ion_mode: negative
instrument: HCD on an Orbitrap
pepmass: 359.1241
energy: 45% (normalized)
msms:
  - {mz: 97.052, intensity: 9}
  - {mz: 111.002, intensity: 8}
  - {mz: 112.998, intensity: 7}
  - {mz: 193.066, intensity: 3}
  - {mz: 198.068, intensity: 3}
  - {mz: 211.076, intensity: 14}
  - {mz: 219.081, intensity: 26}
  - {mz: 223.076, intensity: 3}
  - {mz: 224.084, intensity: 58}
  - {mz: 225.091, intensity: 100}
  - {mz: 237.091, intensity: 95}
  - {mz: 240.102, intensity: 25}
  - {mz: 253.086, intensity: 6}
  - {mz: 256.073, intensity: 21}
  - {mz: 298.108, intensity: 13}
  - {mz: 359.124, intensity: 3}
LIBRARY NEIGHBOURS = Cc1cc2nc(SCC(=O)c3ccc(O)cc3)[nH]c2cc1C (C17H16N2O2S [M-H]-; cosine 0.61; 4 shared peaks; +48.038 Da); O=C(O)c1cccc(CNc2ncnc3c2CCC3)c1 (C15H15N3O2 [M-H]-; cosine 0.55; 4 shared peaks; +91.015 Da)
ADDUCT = [M-H]-
NEUTRAL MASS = 360.1321
FORMULA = C18H20N2O6
FRAGMENTS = 256.073 C15H12O4-, 240.102 C15H14NO2-, 237.091 C16H13O2-, 225.091 C15H13O2-, 224.084 C15H12O2-
RDBE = 10
CLASS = Amino acids, peptides, and analogues
GROUPS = carboxylic acid, phenol, primary amine, benzene ring
SMILES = NC(Cc1ccc(O)c(-c2cc(CC(N)C(=O)O)ccc2O)c1)C(=O)O
NAME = L,L-dityrosine
